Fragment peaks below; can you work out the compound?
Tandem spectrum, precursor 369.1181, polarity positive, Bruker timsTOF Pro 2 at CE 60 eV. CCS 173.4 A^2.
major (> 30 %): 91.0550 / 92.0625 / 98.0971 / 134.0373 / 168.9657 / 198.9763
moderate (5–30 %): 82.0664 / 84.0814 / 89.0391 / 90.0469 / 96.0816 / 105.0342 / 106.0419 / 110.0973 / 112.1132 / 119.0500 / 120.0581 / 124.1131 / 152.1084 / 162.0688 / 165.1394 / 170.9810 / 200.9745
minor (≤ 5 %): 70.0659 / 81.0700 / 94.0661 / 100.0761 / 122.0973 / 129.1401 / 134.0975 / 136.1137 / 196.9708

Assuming [M+H]+, what neutral mass results? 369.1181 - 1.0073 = 368.1108 Da.
The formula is C17H25BrN2O2 (+2.4 ppm, RDBE 6).
Proposed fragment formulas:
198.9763 C8H8BrO+, loss of C9H18N2O
170.9810 C7H8Br+, loss of C10H18N2O2
168.9657 C7H6Br+, loss of C10H20N2O2
162.0688 C10H10O2+, loss of C7H16BrN2
120.0581 C8H8O+, loss of C9H18BrN2O
98.0971 C6H12N+, loss of C11H14BrNO2
96.0816 C6H10N+, loss of C11H16BrNO2
92.0625 C7H8+, loss of C10H18BrN2O2
91.0550 C7H7+, loss of C10H19BrN2O2
For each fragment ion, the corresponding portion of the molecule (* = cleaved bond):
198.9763 *COc1ccc(C)cc1Br
170.9810 *c1ccc(C)cc1Br
168.9657 *c1ccc(C)cc1Br
162.0688 *C(=O)CCOc1ccc(C)cc1*
Best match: 3-(2-bromo-4-methylphenoxy)-1-{3-[(methylamino)methyl]piperidin-1-yl}propan-1-one (C17H25BrN2O2), SMILES CNCC1CCCN(C(=O)CCOc2ccc(C)cc2Br)C1
